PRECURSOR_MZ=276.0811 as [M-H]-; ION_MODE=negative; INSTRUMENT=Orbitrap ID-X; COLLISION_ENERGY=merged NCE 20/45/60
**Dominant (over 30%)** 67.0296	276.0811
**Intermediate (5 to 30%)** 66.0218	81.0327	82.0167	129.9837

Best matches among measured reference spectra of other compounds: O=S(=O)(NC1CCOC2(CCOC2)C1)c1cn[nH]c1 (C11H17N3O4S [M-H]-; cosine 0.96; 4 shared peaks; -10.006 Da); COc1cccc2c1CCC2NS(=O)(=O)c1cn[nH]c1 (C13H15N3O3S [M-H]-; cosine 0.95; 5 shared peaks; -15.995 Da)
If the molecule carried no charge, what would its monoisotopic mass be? 277.0885
State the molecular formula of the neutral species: C13H15N3O2S
What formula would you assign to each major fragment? 129.9837 C3H2N2O2S-, 67.0296 C3H3N2-, 66.0218 C3H2N2-
Structure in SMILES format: C1Cc2ccccc2C(NS(=O)(=O)c2cn[nH]c2)C1
